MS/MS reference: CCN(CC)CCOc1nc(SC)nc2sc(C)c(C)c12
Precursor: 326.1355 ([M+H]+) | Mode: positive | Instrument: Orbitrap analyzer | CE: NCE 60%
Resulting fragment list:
msms = [(44.0492, 18, "C2H6N+"), (72.0803, 34, "C4H10N+"), (75.0259, 100), (100.1116, 88, "C6H14N+"), (205.0430, 20, "C10H9N2OS+"), (209.0202, 19, "C9H9N2S2+"), (238.0231, 34, "C10H10N2OS2+"), (253.0465, 76, "C11H13N2OS2+")]
